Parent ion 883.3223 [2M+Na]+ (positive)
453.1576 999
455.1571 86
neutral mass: 430.1675
formula: C21H26N4O4S
rdbe: 11
instrument: Bruker timsTOF Pro 2
collision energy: 20 eV
ccs: 274.2
